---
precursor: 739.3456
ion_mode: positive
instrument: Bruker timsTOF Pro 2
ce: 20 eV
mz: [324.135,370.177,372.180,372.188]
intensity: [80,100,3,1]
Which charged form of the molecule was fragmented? [2M+H]+
Neutral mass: 369.1689
Best-fit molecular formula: C20H23N3O4
Elemental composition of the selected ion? C40H47N6O8+
Structural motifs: ester; amide; lactam; benzene ring
SMILES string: CCOC(=O)c1c(C)[nH]c(C(=O)Nc2cccc(N3CCCC3=O)c2)c1C
